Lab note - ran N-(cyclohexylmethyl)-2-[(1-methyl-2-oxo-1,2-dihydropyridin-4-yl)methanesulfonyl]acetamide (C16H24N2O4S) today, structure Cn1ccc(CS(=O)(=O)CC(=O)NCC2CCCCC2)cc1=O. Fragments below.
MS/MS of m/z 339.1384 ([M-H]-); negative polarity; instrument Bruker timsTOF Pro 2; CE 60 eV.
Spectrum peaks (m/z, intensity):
|MZ|RA|Ion|
|:---|:---|:---|
|63.9627|33|O2S-|
|80.0511|15|C5H6N-|
|92.0496|6|C6H6N-|
|94.0657|32|C6H8N-|
|95.0498|4|C6H7O-|
|107.0376|61|C6H5NO-|
|120.0446|5|C7H6NO-|
|121.0536|69|C7H7NO-|
|122.0611|100|C7H8NO-|
|136.0767|21||
CCS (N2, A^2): 182.8
